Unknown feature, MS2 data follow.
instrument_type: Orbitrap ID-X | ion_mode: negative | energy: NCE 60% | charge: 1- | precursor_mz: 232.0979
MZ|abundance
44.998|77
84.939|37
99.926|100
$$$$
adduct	[M-H]-
neutral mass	233.1052
precursor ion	C13H14NO3-
fragments	44.998 CHO2-
formula	C13H15NO3
rdbe	7
groups	carboxylic acid, lactam, benzene ring
name	5-oxo-1-(1-phenylethyl)pyrrolidine-3-carboxylic acid
smiles	c1cccc(C(C)N2CC(C(=O)O)CC2=O)c1
